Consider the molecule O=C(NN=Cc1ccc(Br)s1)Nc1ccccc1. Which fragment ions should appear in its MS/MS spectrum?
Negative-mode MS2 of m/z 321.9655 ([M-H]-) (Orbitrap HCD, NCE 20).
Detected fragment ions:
strong (>30%): 78.918 [Br-] 123.002 [C5H3N2S-] 202.928 [C5H4BrN2S-]
weak (<5%): 321.965 [C12H9BrN3OS-]
